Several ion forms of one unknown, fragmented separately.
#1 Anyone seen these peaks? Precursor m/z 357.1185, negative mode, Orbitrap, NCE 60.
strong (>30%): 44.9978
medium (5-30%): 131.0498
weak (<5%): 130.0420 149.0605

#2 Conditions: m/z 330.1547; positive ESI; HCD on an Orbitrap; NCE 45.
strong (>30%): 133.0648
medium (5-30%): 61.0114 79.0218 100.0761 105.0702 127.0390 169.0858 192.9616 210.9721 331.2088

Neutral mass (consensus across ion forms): 312.1203 from 357.1185 as [M+HCOO]-; 312.1209 from 330.1547 as [M+NH4]+
Formula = C15H20O7
Fragments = from the [M+NH4]+ precursor, 169.0858 C9H13O3+; 133.0648 C9H9O+; 127.0390 C6H7O3+; 105.0702 C8H9+
Smiles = OCC=Cc1ccc(OC2OC(CO)C(O)C(O)C2O)cc1
Name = p-Coumaryl alcohol 4-O-glucoside
